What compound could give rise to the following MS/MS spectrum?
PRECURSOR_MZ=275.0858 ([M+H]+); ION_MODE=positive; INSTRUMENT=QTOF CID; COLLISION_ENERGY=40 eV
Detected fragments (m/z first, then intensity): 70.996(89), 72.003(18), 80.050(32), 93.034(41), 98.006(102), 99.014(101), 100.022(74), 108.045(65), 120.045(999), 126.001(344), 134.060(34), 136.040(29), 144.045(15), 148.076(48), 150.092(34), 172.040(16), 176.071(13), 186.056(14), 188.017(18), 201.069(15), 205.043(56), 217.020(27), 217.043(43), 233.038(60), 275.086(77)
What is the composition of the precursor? C14H15N2O2S+. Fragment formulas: 126.001 C5H4NOS+, 120.045 C7H6NO+, 98.006 C4H4NS+. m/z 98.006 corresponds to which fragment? C4H4NS+. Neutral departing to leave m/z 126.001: C9H11NO. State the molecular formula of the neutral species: C14H14N2O2S. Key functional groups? amide, benzene ring, thiazole. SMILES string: Cc1ncsc1C(=O)N1c2ccccc2OCC1C.
